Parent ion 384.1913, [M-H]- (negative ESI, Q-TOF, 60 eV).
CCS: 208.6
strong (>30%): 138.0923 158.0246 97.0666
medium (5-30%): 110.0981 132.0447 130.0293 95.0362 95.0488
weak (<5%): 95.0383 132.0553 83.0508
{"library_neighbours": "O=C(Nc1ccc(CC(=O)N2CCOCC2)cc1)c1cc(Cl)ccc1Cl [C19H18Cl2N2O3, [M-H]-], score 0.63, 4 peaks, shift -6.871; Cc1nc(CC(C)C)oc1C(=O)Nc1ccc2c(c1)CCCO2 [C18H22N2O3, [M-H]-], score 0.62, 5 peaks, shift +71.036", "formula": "C21H27N3O4", "smiles": "Cc1nc(CC(C)C)oc1C(=O)Nc1ccc(CC(=O)N2CCOCC2)cc1"}
